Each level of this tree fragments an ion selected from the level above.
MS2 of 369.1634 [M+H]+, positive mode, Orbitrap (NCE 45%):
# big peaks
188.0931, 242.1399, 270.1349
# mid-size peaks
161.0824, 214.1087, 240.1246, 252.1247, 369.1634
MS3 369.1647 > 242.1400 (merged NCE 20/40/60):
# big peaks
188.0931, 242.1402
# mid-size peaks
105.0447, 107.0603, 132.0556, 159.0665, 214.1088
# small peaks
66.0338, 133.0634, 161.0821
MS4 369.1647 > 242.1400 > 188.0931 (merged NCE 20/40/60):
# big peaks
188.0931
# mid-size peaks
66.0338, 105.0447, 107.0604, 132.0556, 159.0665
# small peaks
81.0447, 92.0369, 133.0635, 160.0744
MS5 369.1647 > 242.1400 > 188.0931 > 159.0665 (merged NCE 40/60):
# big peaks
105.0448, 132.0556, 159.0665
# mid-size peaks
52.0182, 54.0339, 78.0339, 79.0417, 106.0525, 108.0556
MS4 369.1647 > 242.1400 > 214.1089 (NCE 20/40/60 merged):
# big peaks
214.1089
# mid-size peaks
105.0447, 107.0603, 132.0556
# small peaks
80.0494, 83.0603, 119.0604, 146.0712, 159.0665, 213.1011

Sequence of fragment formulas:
C16H20F3N6O+ -(C3H4F3NO)-> C13H16N5+ -(C4H6)-> C9H10N5+ -(CH3N)-> C8H7N4+
C16H20F3N6O+ -(C3H4F3NO)-> C13H16N5+ -(C2H4)-> C11H12N5+
Assigned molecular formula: C16H19F3N6O
2D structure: Cn1nccc1-c1ccc(N2CCC(C(=O)NCC(F)(F)F)CC2)nn1
